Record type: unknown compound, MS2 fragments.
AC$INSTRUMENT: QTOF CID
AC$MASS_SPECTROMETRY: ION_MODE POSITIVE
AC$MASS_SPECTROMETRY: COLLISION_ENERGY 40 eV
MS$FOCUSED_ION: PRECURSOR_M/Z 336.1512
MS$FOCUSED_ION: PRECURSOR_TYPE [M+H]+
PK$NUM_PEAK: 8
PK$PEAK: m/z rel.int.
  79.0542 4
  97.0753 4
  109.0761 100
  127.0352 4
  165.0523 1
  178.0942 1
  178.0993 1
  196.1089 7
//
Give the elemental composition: C17H19F2N3O2
Elucidated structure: Cc1cc(C)n(CC(=O)N2CC(O)CC2c2ccc(F)c(F)c2)n1
